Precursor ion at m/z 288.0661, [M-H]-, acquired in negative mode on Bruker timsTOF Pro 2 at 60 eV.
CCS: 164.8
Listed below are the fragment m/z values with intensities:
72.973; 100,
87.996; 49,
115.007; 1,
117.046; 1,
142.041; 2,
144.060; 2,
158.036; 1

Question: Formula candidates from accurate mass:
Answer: C13H12ClN5O (+1.2 ppm), C15H12FNO4 (-5.7 ppm), C11H16NO6P (+6.4 ppm); 46 CHNOPSFCl formulas within 10 ppm
Question: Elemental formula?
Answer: C13H12ClN5O
Question: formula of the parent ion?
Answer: C13H11ClN5O-
Question: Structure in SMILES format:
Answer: Cn1ncc(Cl)c1C(=O)Nc1nc2ccccc2n1C
